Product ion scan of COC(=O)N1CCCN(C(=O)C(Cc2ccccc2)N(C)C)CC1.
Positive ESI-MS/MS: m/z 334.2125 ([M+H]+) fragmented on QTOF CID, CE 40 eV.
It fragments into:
large (above 30% of base peak) | 148.1126 [C10H14N+]
medium (5-30%) | 133.0889 [C9H11N+]
small (below 5%) | 105.0701 [C8H9+]
CCS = 171.3
